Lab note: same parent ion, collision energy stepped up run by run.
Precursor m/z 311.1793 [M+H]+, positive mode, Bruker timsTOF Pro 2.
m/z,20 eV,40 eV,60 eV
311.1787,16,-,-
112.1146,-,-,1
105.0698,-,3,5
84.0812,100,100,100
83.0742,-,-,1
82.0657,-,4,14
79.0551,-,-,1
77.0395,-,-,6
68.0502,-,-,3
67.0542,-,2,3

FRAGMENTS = 84.0812 C5H10N+, 82.0657 C5H8N+
FORMULA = C16H26N2O2S
NAME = 2-ethyl-N-(piperidin-4-yl)-N-propylbenzene-1-sulfonamide
SMILES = C1CNCCC1N(CCC)S(=O)(=O)c1ccccc1CC
